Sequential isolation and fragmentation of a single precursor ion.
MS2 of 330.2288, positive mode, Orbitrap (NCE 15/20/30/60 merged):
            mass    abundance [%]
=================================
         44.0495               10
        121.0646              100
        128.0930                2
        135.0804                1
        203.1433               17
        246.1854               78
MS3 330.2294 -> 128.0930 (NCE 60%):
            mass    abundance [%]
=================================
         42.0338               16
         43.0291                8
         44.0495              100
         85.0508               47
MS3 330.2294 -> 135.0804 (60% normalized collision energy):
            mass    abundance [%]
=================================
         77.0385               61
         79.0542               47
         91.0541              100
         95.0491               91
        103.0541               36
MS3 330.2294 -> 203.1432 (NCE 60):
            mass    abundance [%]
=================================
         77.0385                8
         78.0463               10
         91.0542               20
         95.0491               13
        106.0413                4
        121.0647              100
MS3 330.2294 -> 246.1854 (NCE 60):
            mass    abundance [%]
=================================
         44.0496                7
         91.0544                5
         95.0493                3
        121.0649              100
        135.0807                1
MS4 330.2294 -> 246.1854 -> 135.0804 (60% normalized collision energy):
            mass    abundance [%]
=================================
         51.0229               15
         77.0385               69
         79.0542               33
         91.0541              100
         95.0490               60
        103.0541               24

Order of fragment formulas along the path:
C18H28N5O+ -(C14H18O)-> C4H10N5+
C18H28N5O+ -(C9H17N5)-> C9H11O+
C18H28N5O+ -(C4H9N5)-> C14H19O+
C18H28N5O+ -(C2H4N4)-> C16H24NO+ -(C7H13N)-> C9H11O+
Question: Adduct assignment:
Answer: [M+H]+
Question: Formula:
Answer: C18H27N5O
Question: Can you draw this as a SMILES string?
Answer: COc1ccc(C2(CNC(C)c3nnnn3C)CCCCC2)cc1
